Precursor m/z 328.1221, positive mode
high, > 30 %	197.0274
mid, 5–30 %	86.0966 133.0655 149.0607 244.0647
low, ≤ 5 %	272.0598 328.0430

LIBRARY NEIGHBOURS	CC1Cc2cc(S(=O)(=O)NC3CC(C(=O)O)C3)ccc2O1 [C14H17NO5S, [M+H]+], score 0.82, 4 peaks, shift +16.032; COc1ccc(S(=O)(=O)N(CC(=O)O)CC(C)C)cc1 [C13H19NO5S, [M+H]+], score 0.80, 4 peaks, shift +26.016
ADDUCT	[M+H]+
FORMULA	C15H21NO5S
SMILES	N(CC(=O)O)(C(C)CC)S(=O)(=O)c1ccc2c(c1)CC(C)O2
INSTRUMENT	Bruker timsTOF Pro 2
COLLISION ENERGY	20 eV
CCS	170.2
